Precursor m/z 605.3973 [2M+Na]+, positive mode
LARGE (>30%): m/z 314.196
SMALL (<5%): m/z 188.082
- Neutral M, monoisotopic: 291.2059
- Top-ranked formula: C15H25N5O
- Precursor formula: C30H50N10NaO2+
- Annotate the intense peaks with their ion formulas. 188.082 C10H10N3O+
- Substructures: primary amine; urea; pyrrolidine; pyrazole
- Candidate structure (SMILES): Cc1cc(CCNC(=O)N2CC(N)C3(CCC3)C2)nn1C
- Instrument: Bruker timsTOF Pro 2
- Which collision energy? 60 eV
- Collision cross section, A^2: 251.8
